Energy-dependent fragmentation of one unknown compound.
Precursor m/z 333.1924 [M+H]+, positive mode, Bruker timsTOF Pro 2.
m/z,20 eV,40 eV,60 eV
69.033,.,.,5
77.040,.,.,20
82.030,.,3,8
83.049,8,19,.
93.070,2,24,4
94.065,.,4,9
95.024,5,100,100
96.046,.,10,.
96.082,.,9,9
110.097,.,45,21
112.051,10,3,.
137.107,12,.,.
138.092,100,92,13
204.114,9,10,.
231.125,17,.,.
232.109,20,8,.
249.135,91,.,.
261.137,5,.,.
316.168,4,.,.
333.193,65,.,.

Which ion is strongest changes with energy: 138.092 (C8H12NO+) at the low end, 95.024 (C4H3N2O+) at the high end.
1. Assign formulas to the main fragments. 249.135 C12H17N4O2+, 232.109 C12H14N3O2+, 231.125 C12H15N4O+, 204.114 C11H14N3O+, 138.092 C8H12NO+, 137.107 C8H13N2+, 112.051 C4H6N3O+, 110.097 C7H12N+
2. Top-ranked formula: C17H24N4O3
3. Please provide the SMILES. O=C1CCC(NC(=O)c2ccnn2C2CCOCC2)C(C2CC2)N1
